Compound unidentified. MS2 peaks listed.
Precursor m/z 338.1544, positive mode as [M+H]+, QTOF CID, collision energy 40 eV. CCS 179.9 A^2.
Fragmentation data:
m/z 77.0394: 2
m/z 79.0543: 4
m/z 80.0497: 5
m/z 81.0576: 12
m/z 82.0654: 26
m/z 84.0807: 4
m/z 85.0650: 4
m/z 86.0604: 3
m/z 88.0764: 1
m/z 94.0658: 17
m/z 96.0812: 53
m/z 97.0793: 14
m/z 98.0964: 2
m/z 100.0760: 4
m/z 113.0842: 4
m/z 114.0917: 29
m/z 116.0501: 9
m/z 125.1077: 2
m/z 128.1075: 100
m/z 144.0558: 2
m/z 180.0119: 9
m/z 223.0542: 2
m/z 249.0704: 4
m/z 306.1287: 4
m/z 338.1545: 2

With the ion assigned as [M+H]+, the free molecule has mass 338.1544 - 1.0073 = 337.1471.
Taking C16H23N3O3S from the 46 candidates at 10 ppm (+3.3 ppm error, RDBE 7).
With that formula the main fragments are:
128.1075 C7H14NO+, loss of C9H10N2O2S
114.0917 C6H12NO+, loss of C10H12N2O2S
96.0812 C6H10N+, loss of C10H14N2O3S
94.0658 C6H8N+, loss of C10H16N2O3S
82.0654 C5H8N+, loss of C11H16N2O3S
Identified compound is 4-cyano-N-{[(2S,4S)-4-methoxy-1-methylpyrrolidin-2-yl]methyl}-N,3-dimethylbenzene-1-sulfonamide; C16H23N3O3S; COC1CC(CN(C)S(=O)(=O)c2ccc(C#N)c(C)c2)N(C)C1
